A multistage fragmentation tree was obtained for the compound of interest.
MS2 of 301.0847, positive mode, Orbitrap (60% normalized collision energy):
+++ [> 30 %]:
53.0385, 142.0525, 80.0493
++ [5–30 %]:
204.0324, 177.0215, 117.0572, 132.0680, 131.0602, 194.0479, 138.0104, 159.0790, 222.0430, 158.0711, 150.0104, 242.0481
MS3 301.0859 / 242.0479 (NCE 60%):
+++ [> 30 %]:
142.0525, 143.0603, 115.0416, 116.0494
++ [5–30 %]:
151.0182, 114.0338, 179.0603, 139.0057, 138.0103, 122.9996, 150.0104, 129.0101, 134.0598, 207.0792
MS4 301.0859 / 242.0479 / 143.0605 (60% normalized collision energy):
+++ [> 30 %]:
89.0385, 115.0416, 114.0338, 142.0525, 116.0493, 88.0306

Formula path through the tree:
C15H14ClN4O+, minus C2H5NO gives C13H9ClN3+, minus C4H2ClN gives C9H7N2+
State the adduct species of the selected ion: [M+H]+
Identify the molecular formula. C15H13ClN4O
Structure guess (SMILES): N#CC1(CC(=O)Nc2ccn(-c3ccccc3Cl)n2)CC1
